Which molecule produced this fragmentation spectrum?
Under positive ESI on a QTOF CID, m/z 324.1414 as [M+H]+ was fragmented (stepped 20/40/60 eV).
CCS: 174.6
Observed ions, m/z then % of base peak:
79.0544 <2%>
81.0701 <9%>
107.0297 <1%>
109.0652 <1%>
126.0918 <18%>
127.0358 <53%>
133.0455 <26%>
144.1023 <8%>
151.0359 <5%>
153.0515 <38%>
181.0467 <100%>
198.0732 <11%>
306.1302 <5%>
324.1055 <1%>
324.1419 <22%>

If [M+H]+ is correct, the neutral compound is 324.1414 - 1.0073 = 323.1341 Da.
Only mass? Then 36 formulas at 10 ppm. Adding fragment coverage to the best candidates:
C8H21F3N5O3P +2.2 ppm, 68%
C17H19F2NO3 +2.5 ppm, 98%
C11H20F2N5O2P +5.7 ppm, 62%
We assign C17H19F2NO3, which fits the MS/MS peaks best (+2.5 ppm; RDBE = 8).
Observed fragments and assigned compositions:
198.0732 C10H10F2NO+, loss of C7H10O2
181.0467 C10H7F2O+, loss of C7H13NO2
153.0515 C9H7F2+, loss of C8H13NO3
144.1023 C7H14NO2+, loss of C10H6F2O
127.0358 C7H5F2+, loss of C10H15NO3
126.0918 C7H12NO+, loss of C10H8F2O2
81.0701 C6H9+, loss of C11H11F2NO3
Structure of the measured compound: 4-[2-(2,6-difluorophenyl)cyclopropaneamido]cyclohexane-1-carboxylic acid, C17H19F2NO3, O=C(O)C1CCC(NC(=O)C2CC2c2c(F)cccc2F)CC1.
